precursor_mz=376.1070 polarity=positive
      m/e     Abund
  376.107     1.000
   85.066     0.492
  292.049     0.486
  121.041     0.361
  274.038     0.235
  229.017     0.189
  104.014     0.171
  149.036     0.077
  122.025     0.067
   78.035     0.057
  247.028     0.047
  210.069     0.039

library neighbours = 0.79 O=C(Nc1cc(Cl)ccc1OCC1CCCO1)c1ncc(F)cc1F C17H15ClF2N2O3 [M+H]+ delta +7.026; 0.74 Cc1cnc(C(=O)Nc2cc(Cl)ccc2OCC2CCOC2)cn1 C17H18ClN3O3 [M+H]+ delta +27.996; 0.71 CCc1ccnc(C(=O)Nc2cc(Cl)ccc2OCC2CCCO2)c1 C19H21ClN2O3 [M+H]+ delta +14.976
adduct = [M+H]+
candidate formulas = C9H20ClFN7O4P (+2.7 ppm), C9H19F6N5S2 (+3.0 ppm), C18H18ClN3O4 (+3.0 ppm), C18H18ClF4NO (-4.2 ppm), C19H21NO3S2 (+9.2 ppm); 123 CHNOPSFCl formulas within 10 ppm
formula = C18H18ClN3O4
fragments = 292.049 C13H11ClN3O3+; 274.038 C13H9ClN3O2+; 229.017 C12H6ClN2O+; 104.014 C6H2NO+; 85.066 C5H9O+
name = N2-{5-chloro-2-[(oxolan-2-yl)methoxy]phenyl}pyridine-2,6-dicarboxamide
smiles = NC(=O)c1cccc(C(=O)Nc2cc(Cl)ccc2OCC2CCCO2)n1
instrument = Bruker timsTOF Pro 2
collision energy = 20/40/60 eV combined
ccs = 187.3
